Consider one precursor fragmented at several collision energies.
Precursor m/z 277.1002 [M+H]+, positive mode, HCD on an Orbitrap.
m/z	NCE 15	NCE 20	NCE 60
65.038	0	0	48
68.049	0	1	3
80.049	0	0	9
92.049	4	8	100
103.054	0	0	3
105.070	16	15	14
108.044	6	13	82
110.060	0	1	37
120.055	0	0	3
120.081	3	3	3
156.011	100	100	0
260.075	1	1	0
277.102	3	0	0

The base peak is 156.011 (C6H6NO2S+) when the collision energy is low and 92.049 (C6H6N+) when it is high.
{"formula": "C14H16N2O2S", "smiles": "Nc1ccc(S(=O)(=O)NCCc2ccccc2)cc1"}
